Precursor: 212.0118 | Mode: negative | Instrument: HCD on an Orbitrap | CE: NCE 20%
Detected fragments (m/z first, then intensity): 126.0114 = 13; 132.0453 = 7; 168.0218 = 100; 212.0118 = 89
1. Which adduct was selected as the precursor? [M-H]-
2. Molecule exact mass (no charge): 213.0193
3. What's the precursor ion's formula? C9H7ClNO3-
4. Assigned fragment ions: 168.0218 C8H7ClNO-; 132.0453 C8H6NO-; 126.0114 C6H5ClN-
5. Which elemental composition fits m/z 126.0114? C6H5ClN-
6. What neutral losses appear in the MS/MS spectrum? CO2 (carbon dioxide) to 168.0218
7. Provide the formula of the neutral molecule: C9H8ClNO3
8. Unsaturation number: 6
9. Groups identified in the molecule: carboxylic acid; amide; benzene ring; aryl chloride
10. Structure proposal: CC(=O)Nc1ccc(C(=O)O)c(Cl)c1
